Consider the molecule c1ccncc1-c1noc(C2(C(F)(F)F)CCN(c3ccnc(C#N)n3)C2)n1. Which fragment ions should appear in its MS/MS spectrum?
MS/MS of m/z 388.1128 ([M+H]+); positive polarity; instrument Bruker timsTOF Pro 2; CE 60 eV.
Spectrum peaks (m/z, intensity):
Tall (over 30%) at m/z 89.0202 [C4H3F2+], 104.0251, 109.0268 [C4H4F3+], 121.0406, 133.0516, 137.0217, 145.0520, 157.0515, 171.0672, 201.0578, 221.0640, 241.0702 [C10H8F3N4+].
Medium (5 to 30%) at m/z 77.0139 [C4HN2+], 78.0340 [C5H4N+], 91.0360 [C4H5F2+], 117.0157, 120.0565, 131.0359, 149.0515, 172.0744.
